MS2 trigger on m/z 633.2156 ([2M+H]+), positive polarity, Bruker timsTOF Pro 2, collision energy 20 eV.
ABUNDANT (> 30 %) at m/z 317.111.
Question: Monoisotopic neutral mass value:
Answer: 316.1035
Question: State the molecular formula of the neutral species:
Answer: C14H15F3N2O3
